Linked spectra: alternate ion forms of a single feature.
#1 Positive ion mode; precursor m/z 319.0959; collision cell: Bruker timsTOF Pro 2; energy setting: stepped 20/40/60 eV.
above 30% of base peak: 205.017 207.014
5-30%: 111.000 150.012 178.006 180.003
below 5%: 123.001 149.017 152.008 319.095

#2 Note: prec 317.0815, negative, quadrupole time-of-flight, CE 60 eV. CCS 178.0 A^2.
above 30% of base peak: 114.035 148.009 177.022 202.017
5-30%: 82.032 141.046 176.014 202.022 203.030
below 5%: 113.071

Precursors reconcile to 318.0886 from 319.0959 as [M+H]+, 318.0888 from 317.0815 as [M-H]-.
1. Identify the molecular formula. C15H15ClN4O2
2. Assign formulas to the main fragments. from the [M+H]+ precursor, 205.017 C10H6ClN2O+; 111.000 C6H4Cl+
3. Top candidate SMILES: O=C1CCC(CNC(=O)c2c[nH]nc2-c2cccc(Cl)c2)N1
